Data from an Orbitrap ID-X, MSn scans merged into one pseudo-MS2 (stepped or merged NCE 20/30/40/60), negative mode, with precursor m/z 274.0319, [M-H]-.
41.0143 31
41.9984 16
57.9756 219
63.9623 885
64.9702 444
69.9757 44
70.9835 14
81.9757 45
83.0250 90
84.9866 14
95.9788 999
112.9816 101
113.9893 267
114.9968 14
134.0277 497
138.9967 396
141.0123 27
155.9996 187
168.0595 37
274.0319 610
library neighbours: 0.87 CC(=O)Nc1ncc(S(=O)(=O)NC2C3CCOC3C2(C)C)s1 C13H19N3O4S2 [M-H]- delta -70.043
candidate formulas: C14H7F2NO3 (-0.8 ppm), C9H13N3O3S2 (-2.4 ppm), C9H10F5NOS (-4.2 ppm); 25 CHNOPSFCl formulas within 5 ppm
formula: C9H13N3O3S2
fragments: 134.0277 C4H8NO2S-; 95.9788 C3N2S-; 63.9623 O2S-
smiles: c1(NC(C)=O)ncc(S(=O)(=O)NCC2CC2)s1
